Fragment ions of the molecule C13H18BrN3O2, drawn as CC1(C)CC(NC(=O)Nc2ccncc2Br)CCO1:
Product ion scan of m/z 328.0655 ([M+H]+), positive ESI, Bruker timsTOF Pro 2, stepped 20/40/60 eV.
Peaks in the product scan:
> 30 %: 172.971 | 5–30 %: 93.045; 94.053; 328.066
